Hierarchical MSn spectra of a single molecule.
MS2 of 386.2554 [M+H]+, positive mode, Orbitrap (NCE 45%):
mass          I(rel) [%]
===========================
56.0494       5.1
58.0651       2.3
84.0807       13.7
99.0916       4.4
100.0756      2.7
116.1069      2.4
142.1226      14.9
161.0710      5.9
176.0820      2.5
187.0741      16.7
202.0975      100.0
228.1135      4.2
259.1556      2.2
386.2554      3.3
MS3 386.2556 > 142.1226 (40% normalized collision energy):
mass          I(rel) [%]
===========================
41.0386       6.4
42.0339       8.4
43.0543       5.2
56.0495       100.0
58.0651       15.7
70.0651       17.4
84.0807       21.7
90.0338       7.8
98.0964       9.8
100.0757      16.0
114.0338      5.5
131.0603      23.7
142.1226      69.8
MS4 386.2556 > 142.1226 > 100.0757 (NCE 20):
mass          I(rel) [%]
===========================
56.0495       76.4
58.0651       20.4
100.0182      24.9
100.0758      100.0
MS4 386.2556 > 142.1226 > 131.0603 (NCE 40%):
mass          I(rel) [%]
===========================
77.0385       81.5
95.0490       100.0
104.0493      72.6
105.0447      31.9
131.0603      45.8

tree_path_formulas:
C21H32N5O2+ -(C13H16N4O)-> C8H16NO+ -(C3H6)-> C5H10NO+
What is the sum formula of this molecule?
C21H31N5O2
Structure, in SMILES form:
N1(CC2CN(C(C)C)CCO2)CCN(c2ncnc3cccc(OC)c23)CC1
Any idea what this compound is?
5-methoxy-4-(4-{[4-(propan-2-yl)morpholin-2-yl]methyl}piperazin-1-yl)quinazoline
